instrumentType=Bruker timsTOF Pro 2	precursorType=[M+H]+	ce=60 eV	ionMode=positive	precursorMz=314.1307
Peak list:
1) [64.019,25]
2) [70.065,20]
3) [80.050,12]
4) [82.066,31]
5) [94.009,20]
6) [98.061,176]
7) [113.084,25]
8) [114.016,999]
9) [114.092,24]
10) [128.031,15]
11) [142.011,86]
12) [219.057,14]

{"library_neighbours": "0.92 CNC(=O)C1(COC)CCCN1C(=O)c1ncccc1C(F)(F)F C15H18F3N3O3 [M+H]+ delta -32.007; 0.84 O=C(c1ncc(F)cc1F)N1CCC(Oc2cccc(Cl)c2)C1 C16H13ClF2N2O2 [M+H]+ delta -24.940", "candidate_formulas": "C18H20NO2P (+0.8 ppm), C14H17F2N3O3 (-1.2 ppm), C9H23N5O3S2 (-2.6 ppm), C20H15N3O (+6.1 ppm), C14H20FN3O2S (-8.3 ppm); 36 CHNOPSFCl formulas within 10 ppm", "formula": "C14H17F2N3O3", "precursor_ion": "C14H18F2N3O3+", "fragments": "142.011 C6H2F2NO+; 114.016 C5H2F2N+; 98.061 C5H8NO+; 82.066 C5H8N+", "groups": "amide, methoxy, pyridine, pyrrolidine, aryl fluoride", "smiles": "CNC(=O)C1(COC)CCCN1C(=O)c1ncc(F)cc1F"}
